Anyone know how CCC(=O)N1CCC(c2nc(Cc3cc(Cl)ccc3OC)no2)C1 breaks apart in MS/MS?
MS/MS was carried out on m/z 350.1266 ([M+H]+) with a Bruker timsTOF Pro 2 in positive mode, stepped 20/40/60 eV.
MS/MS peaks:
[155.0262,100]
[350.1274,95]
[125.0156,92]
[294.1008,76]
[98.0602,19]
[89.0388,14]
[197.0480,13]
[91.0544,11]
[127.0311,11]
[162.0791,11]
[70.0652,10]
[98.9999,6]
[265.0750,5]
[332.1154,4]
[230.1051,3]
CCS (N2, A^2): 173.2
